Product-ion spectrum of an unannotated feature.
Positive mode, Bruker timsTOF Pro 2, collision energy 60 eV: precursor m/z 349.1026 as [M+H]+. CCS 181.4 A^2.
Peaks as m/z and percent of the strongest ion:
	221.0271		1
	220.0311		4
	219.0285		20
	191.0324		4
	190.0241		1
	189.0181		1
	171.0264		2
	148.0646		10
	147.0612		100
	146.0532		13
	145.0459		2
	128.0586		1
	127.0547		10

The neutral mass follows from [M+H]+ as 349.1026 - 1.0073 = 348.0953 Da.
Entry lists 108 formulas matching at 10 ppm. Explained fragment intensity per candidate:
C11H13N10O2P -2.1 ppm, 100%
C8H19F2N6O3PS +2.4 ppm, 100%
C17H17FN2O3S +2.7 ppm, 100%
No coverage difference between C17H17FN2O3S and C11H13N10O2P was observed; formula = C17H17FN2O3S (+2.7 ppm, RDBE 10).
What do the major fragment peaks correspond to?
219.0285 C12H8FOS+, loss of C5H10N2O2
191.0324 C11H8FS+, loss of C6H10N2O3
Substructure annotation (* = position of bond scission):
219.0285 *C(=O)c1cc(C)c(-c2ccc(F)cc2)s1
191.0324 *c1cc(C)c(-c2ccc(F)cc2)s1
This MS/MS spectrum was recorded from Cc1cc(C(=O)N2CCOC(C(N)=O)C2)sc1-c1ccc(F)cc1, which has the formula C17H17FN2O3S.
